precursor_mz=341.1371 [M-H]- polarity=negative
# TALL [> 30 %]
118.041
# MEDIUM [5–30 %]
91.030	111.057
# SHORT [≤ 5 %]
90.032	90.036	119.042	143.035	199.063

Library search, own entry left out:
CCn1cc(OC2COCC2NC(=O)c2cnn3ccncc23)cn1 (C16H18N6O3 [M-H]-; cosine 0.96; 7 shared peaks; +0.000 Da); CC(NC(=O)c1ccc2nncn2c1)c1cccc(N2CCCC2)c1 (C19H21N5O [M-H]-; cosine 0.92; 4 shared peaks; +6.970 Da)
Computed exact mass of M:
342.1440
Which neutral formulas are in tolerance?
C16H18N6O3 (+1.0 ppm), C11H19ClN10O (+3.5 ppm), C13H24F2N2O4S (+5.5 ppm), C10H20F2N6O5 (-5.7 ppm), C14H15FN10 (-6.3 ppm); 60 CHNOPSFCl formulas within 10 ppm
Predicted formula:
C16H18N6O3
What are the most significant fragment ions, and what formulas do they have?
143.035 C7H3N4-, 118.041 C6H4N3-, 111.057 C5H7N2O-, 91.030 C5H3N2-
Which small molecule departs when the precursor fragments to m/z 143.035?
C9H14N2O3
Proper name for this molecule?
N-[(3S,4S)-4-[(1-ethyl-1H-pyrazol-4-yl)oxy]oxolan-3-yl]pyrazolo[1,5-b]pyridazine-3-carboxamide
Report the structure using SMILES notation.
CCn1cc(OC2COCC2NC(=O)c2cnn3ncccc23)cn1
MS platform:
Bruker timsTOF Pro 2
Which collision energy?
40 eV
CCS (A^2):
176.7
